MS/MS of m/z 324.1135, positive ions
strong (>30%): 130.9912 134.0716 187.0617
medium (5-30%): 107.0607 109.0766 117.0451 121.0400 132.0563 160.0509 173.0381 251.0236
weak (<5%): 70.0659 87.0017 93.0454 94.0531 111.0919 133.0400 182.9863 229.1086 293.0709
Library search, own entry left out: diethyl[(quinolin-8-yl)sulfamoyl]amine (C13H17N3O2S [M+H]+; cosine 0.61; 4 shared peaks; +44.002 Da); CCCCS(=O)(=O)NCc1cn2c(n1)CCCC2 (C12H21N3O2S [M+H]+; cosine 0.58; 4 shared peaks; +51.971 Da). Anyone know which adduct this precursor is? [M+H]+. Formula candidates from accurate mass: C9H20ClF2N3O5 (+0.8 ppm), C13H17N5O3S (+3.1 ppm), C10H21ClF3N3OS (+5.0 ppm), C8H18ClN9OS (+5.8 ppm); 54 CHNOPSFCl formulas within 10 ppm. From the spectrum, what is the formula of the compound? C13H17N5O3S. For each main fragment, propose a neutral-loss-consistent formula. 251.0236 C9H7N4O3S+; 173.0381 C6H9N2O2S+; 134.0716 C7H8N3+; 130.9912 C3H3N2O2S+; 107.0607 C6H7N2+. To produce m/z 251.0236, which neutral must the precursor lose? C4H11N. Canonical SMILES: CNC(=O)c1cccnc1NS(=O)(=O)c1cn(C(C)C)cn1. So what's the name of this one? N-methyl-2-[1-(propan-2-yl)-1H-imidazole-4-sulfonamido]pyridine-3-carboxamide. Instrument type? Bruker timsTOF Pro 2. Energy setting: 40 eV. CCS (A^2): 176.7.
